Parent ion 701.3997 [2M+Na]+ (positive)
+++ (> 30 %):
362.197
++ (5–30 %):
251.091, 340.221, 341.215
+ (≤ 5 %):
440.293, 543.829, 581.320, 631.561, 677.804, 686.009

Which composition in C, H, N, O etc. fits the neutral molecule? C19H25N5O
Structure, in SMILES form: Cc1cc(C)n(-c2ccc(CNC(=O)NCC3CC=CCC3)cn2)n1
Instrument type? Bruker timsTOF Pro 2
Energy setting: 40 eV
Collision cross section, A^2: 262.9
